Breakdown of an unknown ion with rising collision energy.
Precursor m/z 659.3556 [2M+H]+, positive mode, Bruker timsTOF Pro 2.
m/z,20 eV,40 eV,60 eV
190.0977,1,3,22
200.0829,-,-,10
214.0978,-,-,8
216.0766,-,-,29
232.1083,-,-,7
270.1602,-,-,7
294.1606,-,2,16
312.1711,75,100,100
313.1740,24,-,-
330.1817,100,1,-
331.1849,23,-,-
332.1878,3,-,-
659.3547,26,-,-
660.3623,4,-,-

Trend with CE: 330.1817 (C18H24N3O3+) dominant early, 312.1711 (C18H22N3O2+) dominant late.
{"fragments": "330.1817 C18H24N3O3+, 312.1711 C18H22N3O2+, 294.1606 C18H20N3O+, 216.0766 C11H10N3O2+, 190.0977 C10H12N3O+", "formula": "C18H23N3O3", "smiles": "Cc1c[nH]c(=O)n1-c1cccc(NC(=O)CC2(O)CCCCC2)c1"}
